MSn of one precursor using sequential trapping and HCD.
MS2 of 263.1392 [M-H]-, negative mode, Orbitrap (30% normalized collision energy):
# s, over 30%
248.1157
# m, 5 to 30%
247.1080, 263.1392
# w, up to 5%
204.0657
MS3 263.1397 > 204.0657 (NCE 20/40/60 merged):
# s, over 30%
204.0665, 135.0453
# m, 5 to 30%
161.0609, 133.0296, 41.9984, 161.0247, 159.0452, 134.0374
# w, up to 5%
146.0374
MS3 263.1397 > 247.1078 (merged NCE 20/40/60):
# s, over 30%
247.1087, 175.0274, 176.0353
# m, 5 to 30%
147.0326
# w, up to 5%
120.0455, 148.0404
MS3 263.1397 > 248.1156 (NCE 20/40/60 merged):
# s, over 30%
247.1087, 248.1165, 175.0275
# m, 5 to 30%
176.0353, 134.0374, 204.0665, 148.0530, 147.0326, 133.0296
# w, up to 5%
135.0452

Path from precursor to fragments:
C14H19N2O3- -(C3H9N)-> C11H10NO3-
C14H19N2O3- -(CH4)-> C13H15N2O3-
C14H19N2O3- -(CH3)-> C13H16N2O3-
FORMULA: C14H20N2O3
CLASS: Phenylpropanoids and polyketides / Cinnamic acids and derivatives
SMILES: COc1cc(C=CC(=O)NCCCCN)ccc1O
NAME: Feruloylputrescine
